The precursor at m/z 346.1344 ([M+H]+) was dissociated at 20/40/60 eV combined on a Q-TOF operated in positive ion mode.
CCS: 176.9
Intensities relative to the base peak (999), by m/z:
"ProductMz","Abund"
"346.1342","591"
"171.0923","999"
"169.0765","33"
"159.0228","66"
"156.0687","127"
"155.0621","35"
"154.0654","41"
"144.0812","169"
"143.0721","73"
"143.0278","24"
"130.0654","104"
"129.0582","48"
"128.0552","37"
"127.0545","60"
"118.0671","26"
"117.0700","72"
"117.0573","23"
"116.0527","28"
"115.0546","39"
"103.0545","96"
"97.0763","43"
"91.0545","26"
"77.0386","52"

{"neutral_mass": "345.1259", "fragments": "171.0923 C11H11N2+; 169.0765 C11H9N2+; 156.0687 C10H8N2+; 154.0654 C11H8N+; 103.0545 C8H7+; 97.0763 C5H9N2+; 77.0386 C6H5+", "formula": "C16H19N5O2S", "rdbe": "10", "groups": "sulfonamide, benzene ring, pyrazole", "smiles": "CCn1cc(S(=O)(=O)NC(C)c2cccc(-n3cccn3)c2)cn1"}
